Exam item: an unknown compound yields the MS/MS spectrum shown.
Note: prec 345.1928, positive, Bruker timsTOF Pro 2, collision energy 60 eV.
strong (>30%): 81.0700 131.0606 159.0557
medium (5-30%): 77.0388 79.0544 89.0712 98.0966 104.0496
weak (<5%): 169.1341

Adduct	[M+H]+
Formula	C18H24N4O3
Groups	ester; urea; pyridine; imidazole
Smiles	CCNC(=O)NC1CCC(OC(=O)c2cn3ccc(C)cc3n2)CC1
